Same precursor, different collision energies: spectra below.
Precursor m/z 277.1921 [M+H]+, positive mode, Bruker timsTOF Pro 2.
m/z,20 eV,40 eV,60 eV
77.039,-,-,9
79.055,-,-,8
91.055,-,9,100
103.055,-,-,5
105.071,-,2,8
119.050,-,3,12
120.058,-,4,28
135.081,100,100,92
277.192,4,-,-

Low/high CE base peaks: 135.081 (C9H11O+) / 91.055 (C7H7+).
Question: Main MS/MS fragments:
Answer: 135.081 C9H11O+; 120.058 C8H8O+; 119.050 C8H7O+; 91.055 C7H7+
Question: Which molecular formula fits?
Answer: C16H24N2O2
Question: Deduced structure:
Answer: COc1ccc(CN(C)C(=O)C2CCCC2N)cc1C
